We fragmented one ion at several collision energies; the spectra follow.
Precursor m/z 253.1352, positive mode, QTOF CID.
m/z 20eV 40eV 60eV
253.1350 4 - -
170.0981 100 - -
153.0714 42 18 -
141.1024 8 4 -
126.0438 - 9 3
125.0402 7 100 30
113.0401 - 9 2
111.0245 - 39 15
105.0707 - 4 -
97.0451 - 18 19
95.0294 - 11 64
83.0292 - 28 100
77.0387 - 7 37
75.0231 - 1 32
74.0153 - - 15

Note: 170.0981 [C9H13FNO+] is the top peak at low CE, replaced by 83.0292 [C5H4F+] once the energy is high.
1. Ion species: [M+H]+
2. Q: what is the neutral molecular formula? C13H17FN2O2
3. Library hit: 1-[1-(2-fluorophenoxy)propan-2-yl]-3-(prop-2-en-1-yl)urea
4. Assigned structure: c1cccc(F)c1OCC(C)NC(=O)NCC=C
